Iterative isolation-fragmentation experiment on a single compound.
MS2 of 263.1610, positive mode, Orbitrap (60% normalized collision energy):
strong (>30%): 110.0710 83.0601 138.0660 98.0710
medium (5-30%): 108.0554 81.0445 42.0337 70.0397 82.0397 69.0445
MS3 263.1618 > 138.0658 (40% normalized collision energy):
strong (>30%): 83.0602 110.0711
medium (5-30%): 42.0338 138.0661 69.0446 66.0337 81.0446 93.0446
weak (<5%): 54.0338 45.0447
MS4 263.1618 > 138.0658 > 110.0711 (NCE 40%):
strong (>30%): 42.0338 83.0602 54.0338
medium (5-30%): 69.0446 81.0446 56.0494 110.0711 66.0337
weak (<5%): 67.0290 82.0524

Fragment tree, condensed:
C12H19N6O+ -(C6H11N3)-> C6H8N3O+ -(CO)-> C5H8N3+
Adduct: [M+H]+
Formula: C12H18N6O
Smiles: Cc1cc(NC(=O)Cn2cncn2)n(C(C)(C)C)n1
Name: N-(1-tert-butyl-3-methyl-1H-pyrazol-5-yl)-2-(1H-1,2,4-triazol-1-yl)acetamide
